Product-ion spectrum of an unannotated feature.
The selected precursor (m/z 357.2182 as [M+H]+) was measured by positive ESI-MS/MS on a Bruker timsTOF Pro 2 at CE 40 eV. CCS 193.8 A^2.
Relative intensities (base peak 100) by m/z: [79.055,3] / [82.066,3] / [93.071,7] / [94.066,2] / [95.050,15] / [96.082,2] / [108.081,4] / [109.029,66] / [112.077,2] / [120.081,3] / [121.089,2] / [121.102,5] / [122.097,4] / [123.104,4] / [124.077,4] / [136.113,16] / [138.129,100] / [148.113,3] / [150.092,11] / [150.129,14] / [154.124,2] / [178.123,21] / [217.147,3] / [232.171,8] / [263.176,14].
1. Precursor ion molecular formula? C21H29N2O3+
2. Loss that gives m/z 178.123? C10H13NO2
3. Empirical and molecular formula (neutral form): C21H28N2O3
4. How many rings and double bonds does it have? 9
5. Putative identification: N-(8,8-dimethyl-2-{spiro[2.2]pentane-1-carbonyl}-2-azabicyclo[4.2.0]octan-7-yl)-5-methylfuran-3-carboxamide
6. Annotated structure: Cc1cc(C(=O)NC2C3CCCN(C(=O)C4CC45CC5)C3C2(C)C)co1
